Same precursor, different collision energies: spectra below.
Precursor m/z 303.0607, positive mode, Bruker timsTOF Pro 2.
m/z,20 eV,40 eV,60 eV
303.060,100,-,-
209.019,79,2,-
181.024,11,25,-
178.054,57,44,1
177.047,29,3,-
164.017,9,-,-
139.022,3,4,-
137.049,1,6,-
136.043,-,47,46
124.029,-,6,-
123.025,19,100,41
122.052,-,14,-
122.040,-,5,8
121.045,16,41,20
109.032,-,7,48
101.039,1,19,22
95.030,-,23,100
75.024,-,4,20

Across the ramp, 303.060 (C15H12FN2O2S+) is the base peak at the low end and 95.030 (C6H4F+) at the high end.
Adduct	[M+H]+
Fragments	209.019 C9H6FN2OS+, 181.024 C8H6FN2S+, 178.054 C9H7FN2O+, 177.047 C9H6FN2O+, 95.030 C6H4F+
Formula	C15H11FN2O2S
Smiles	n1nc(CSc2ccccc2O)oc1-c1cccc(F)c1
